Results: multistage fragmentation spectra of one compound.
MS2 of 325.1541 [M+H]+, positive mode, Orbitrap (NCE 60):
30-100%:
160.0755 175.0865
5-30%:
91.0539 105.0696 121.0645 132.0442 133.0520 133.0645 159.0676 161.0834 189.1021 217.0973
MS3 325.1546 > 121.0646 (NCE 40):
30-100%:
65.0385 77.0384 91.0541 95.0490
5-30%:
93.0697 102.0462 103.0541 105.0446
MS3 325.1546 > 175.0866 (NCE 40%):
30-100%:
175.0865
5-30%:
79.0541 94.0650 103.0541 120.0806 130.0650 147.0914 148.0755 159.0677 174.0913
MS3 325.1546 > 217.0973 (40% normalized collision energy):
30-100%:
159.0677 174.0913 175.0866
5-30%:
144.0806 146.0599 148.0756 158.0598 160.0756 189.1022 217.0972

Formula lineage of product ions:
C19H21N2O3+ -(C11H12N2O2)-> C8H9O+
C19H21N2O3+ -(C9H10O2)-> C10H11N2O+
C19H21N2O3+ -(C7H8O)-> C12H13N2O2+
1. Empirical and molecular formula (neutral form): C19H20N2O3
2. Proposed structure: Cc1ccc(OCC(=O)NN=C2CCOc3c(C)cccc32)cc1
